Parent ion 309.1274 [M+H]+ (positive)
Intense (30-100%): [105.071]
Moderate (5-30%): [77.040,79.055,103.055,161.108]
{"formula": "C15H20N2O3S", "fragments": "105.071 C8H9+; 103.055 C8H7+; 79.055 C6H7+; 77.040 C6H5+", "diagnostic_ions": "77.040 = phenyl", "groups": "sulfone, benzene ring", "smiles": "Cc1cccc(CS(=O)(=O)Cc2noc(CC(C)C)n2)c1", "instrument": "Bruker timsTOF Pro 2", "collision_energy": "20/40/60 eV combined", "ccs": "167.9"}
